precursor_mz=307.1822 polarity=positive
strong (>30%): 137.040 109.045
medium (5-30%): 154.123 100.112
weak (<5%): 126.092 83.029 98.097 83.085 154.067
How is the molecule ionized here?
[M+H]+
How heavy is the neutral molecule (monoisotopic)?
306.1744
What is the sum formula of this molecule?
C17H23FN2O2
Which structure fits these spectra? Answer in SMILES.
Cc1ccc(F)cc1C(=O)NCCC(=O)N1CCCCCC1
State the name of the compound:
N-[3-(azepan-1-yl)-3-oxopropyl]-5-fluoro-2-methylbenzamide
Instrument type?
Bruker timsTOF Pro 2
CE:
40 eV
Collision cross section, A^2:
175.5
